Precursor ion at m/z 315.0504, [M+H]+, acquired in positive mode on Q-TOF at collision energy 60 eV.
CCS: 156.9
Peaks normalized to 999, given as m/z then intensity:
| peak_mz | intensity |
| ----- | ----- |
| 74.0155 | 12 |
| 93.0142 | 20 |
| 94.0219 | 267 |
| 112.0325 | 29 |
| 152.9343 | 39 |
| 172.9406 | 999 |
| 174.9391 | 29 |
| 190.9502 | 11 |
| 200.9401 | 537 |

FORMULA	C13H16BrFN2O
SMILES	CC1CC(N)CCN1C(=O)c1cc(F)ccc1Br
NAME	1-(2-bromo-5-fluorobenzoyl)-2-methylpiperidin-4-amine
